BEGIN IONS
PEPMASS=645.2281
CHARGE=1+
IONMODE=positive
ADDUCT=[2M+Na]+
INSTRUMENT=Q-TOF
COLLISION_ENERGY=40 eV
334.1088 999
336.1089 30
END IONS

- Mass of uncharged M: 311.1191
- Determine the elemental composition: C15H21NO4S
- Major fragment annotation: 334.1088 C15H21NNaO4S+
